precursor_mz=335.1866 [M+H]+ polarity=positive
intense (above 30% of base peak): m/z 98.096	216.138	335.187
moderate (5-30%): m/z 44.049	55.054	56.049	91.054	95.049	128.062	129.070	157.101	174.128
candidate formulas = C20H22N4O (-0.1 ppm), C17H31FOS2 (-2.1 ppm), C13H19FN10 (+4.5 ppm); 16 CHNOPSFCl formulas within 5 ppm
formula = C20H22N4O
fragments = 216.138 C14H18NO+, 174.128 C12H16N+, 129.070 C10H9+, 98.096 C6H12N+, 91.054 C7H7+
diagnostic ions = 91.054 = benzyl/tropylium
smiles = n1nc2ccccc2n1CC(=O)N1CCCCCC1c1ccccc1
instrument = Orbitrap ID-X, MSn scans merged into one pseudo-MS2
collision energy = merged NCE 20/30/40/60
